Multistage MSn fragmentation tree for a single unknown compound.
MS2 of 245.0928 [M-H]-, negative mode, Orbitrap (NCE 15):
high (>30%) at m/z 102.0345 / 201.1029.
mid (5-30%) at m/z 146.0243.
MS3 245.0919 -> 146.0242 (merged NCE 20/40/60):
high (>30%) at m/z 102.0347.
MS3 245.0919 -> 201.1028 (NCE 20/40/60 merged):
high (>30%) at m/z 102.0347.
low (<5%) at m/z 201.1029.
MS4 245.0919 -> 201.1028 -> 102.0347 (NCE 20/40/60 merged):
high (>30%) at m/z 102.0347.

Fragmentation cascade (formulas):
C13H13N2O3- -(CO2)-> C12H13N2O-
Q: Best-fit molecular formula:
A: C13H14N2O3
Q: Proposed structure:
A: CC(C)Cn1nc(C(=O)O)c2ccccc2c1=O
